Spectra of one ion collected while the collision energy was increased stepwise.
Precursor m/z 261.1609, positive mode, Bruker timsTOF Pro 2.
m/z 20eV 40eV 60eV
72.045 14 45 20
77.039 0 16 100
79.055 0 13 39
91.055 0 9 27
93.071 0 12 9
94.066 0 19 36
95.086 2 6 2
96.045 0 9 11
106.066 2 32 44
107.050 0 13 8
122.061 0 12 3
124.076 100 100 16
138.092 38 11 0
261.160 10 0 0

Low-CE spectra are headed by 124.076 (C7H10NO+); high-CE spectra are headed by 77.039 (C6H5+).
1. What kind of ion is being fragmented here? [M+H]+
2. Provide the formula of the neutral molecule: C15H20N2O2
3. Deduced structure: Cc1ccc(O)c(NC(=O)C2C3CCC(C3)C2N)c1
